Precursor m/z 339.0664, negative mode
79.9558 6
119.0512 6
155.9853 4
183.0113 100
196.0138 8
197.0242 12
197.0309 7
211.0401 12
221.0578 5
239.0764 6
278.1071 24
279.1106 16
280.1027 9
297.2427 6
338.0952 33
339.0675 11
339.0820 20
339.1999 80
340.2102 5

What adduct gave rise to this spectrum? [M-H]-. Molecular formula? C14H16N2O6S. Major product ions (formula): 221.0578 C10H9N2O4-; 79.9558 O3S-. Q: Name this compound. 2-[(1,3-dioxaindan-5-yl)formamido]-N-(1,1-dioxo-1lambda6-thiolan-3-yl)acetamide. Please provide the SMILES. O=C(CNC(=O)c1ccc2c(c1)OCO2)NC1CCS(=O)(=O)C1. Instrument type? Bruker timsTOF Pro 2. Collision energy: 20/40/60 eV combined.
